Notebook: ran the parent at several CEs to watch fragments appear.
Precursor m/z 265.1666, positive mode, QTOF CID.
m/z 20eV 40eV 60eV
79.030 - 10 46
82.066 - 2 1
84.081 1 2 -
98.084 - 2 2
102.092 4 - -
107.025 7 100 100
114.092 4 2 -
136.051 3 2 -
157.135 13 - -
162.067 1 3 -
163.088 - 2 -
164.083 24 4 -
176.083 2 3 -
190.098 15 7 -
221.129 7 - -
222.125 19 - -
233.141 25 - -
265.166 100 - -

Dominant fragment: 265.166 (C13H21N4O2+) at low energy, 107.025 (C5H3N2O+) at high energy.
adduct: [M+H]+
fragments: 233.141 C12H17N4O+, 222.125 C11H16N3O2+, 190.098 C10H12N3O+, 164.083 C8H10N3O+, 157.135 C8H17N2O+, 107.025 C5H3N2O+, 79.030 C4H3N2+
formula: C13H20N4O2
smiles: COCCN1CCCN(C(=O)c2cncnc2)CC1
name: 1-(2-methoxyethyl)-4-(pyrimidine-5-carbonyl)-1,4-diazepane
